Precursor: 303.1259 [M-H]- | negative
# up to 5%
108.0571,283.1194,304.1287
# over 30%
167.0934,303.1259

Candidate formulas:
C15H17FN4O2 (-1.2 ppm), C18H16N4O (+2.5 ppm), C18H24S2 (+4.1 ppm), C17H20O5 (+6.9 ppm); 35 CHNOPSFCl formulas within 10 ppm
What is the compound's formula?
C15H17FN4O2
Proposed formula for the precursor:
C15H16FN4O2-
Suggested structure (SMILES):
O=C(Cc1ccccc1F)NCC1CCC(c2ncn[nH]2)O1
Which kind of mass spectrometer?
Bruker timsTOF Pro 2
Which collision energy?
20 eV
CCS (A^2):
175.5
